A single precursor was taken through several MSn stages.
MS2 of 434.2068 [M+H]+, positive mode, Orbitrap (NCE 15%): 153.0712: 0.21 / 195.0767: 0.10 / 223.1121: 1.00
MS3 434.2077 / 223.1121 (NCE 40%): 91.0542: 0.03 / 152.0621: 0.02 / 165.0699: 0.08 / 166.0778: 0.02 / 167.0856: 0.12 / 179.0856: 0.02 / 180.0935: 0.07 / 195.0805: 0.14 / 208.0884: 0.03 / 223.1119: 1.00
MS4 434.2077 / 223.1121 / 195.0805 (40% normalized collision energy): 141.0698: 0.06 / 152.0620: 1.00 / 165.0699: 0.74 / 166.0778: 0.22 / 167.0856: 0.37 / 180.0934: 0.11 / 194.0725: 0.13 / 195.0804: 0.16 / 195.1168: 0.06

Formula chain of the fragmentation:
C25H28N3O4+, minus C9H13N3O3 gives C16H15O+, minus C2H4 gives C14H11O+
Question: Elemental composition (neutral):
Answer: C25H27N3O4
Question: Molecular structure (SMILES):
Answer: CC1Cc2cc(-c3ccc(CNC(=O)C4CCC5(CC4)NC(=O)NC5=O)cc3)ccc2O1
